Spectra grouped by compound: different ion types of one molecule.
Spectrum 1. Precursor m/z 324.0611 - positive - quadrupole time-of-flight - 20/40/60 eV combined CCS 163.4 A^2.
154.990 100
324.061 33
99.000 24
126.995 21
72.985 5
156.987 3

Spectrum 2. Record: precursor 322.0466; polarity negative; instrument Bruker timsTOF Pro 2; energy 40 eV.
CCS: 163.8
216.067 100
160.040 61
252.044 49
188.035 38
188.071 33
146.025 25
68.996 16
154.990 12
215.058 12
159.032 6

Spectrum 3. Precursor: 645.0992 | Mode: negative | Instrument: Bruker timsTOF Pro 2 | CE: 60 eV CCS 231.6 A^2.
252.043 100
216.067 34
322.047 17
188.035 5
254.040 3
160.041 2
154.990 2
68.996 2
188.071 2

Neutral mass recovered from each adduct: 323.0538 from 324.0611 as [M+H]+, 323.0539 from 322.0466 as [M-H]-, 323.0532 from 645.0992 as [2M-H]-.
{"formula": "C13H13ClF3NO3", "fragments": "from the [2M-H]- precursor, 252.043 C12H11ClNO3-, 216.067 C12H10NO3-, 188.035 C10H6NO3-", "smiles": "O=C(c1cc(O)ccc1Cl)N1CCCC(O)(C(F)(F)F)C1"}
